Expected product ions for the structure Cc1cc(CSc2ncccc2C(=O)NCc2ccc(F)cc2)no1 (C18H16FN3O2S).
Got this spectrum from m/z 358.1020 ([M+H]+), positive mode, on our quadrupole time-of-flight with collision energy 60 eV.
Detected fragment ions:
strong (>30%): 109.0451 [C7H6F+]
medium (5-30%): 83.0292 110.0062 [C5H4NS+] 138.0013 [C6H4NOS+] 153.0123 [C6H5N2OS+] 161.0175
weak (<5%): 82.9952 96.0444 [C5H6NO+] 122.0059 [C6H4NS+] 136.0219 [C7H6NS+] 164.0175
